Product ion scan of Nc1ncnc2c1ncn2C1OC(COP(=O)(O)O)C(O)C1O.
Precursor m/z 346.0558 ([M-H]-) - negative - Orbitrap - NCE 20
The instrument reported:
78.958 Th / 0.59 <O3P->; 96.969 Th / 0.20 <H2O4P->; 134.047 Th / 0.02 <C5H4N5->; 150.980 Th / 0.03 <C3H4O5P->; 211.000 Th / 0.07; 346.054 Th / 1.00
